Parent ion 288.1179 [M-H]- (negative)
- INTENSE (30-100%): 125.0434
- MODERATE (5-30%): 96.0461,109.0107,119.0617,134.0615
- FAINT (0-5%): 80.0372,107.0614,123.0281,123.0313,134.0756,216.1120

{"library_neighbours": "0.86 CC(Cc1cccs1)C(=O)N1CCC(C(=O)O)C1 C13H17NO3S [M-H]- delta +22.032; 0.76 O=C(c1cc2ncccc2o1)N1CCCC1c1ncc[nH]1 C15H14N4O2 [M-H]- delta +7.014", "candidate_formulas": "C15H19N3OS (+1.0 ppm), C12H17F6N (-4.6 ppm), C17H20ClNO (+6.3 ppm); 25 CHNOPSFCl formulas within 10 ppm", "formula": "C15H19N3OS", "fragments": "125.0434 C7H9S-; 119.0617 C7H7N2-; 109.0107 C6H5S-; 96.0461 C5H6NO-; 80.0372 C4H4N2-", "smiles": "CC(Cc1cccs1)C(=O)NC1CCc2nccn2C1", "instrument": "Bruker timsTOF Pro 2", "collision_energy": "40 eV", "ccs": "170.8"}
